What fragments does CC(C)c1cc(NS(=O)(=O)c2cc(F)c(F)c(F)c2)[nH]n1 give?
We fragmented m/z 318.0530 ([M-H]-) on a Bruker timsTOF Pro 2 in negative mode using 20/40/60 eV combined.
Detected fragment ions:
# S (>30%)
111.0056, 131.0116, 194.9734, 318.0530
# W (<5%)
90.9995, 124.0883
